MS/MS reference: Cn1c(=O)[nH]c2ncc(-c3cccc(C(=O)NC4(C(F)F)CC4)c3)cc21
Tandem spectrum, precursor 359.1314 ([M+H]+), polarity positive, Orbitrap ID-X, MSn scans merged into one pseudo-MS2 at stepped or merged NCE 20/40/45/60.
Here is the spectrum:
strong (>30%): 224.0819 251.0927 359.1312
medium (5-30%): 140.0494 192.0454 194.0712 202.0651 203.0604 203.0730 205.0761 209.0584 225.0898 274.0977 291.1242 319.1189 339.1250
